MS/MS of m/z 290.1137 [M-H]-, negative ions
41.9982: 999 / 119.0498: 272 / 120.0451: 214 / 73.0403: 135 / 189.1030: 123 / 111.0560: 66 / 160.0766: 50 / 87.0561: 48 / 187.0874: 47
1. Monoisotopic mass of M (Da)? 291.1219
2. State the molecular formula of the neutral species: C14H17N3O4
3. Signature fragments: 41.9982 = cyanate
4. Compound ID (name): Danegaptide
5. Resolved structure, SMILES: C(=O)(CN)N1CC(NC(=O)c2ccccc2)CC1C(=O)O
6. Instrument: Orbitrap ID-X
7. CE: 60% (normalized)
